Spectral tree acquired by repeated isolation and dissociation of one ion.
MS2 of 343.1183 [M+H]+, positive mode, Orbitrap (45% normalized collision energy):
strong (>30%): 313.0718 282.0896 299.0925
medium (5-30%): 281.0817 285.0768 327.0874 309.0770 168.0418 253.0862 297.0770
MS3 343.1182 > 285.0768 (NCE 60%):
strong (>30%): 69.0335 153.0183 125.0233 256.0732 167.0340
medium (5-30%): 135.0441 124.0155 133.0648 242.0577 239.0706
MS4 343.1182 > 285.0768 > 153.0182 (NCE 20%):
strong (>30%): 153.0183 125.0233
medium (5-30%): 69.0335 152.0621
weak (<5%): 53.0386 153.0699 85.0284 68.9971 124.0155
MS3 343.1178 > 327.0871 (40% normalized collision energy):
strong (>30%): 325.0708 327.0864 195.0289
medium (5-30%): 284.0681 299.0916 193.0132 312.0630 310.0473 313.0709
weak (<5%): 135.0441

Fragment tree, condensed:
C19H19O6+ -(C3H6O)-> C16H13O5+
C19H19O6+ -(CH4)-> C18H15O6+
What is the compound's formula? C19H18O6
Proposed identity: Scutellarein tetramethyl ether
Enter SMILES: COc1ccc(-c2cc(=O)c3c(OC)c(OC)c(OC)cc3o2)cc1
